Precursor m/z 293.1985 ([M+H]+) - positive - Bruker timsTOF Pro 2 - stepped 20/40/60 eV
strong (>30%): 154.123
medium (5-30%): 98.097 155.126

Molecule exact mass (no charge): 292.1899
Candidate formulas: C13H29N2O3P (-1.2 ppm), C15H24N4O2 (+4.4 ppm), C12H28N4O2S (-7.1 ppm), C14H28O6 (+9.0 ppm), C20H24N2 (-9.3 ppm); 12 CHNOPSFCl formulas within 10 ppm
Empirical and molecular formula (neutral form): C15H24N4O2
Q: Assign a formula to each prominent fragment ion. 154.123 C9H16NO+; 98.097 C6H12N+
Connectivity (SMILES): CCC(=O)Nc1cnn(CC2CCCCN2C(=O)CC)c1
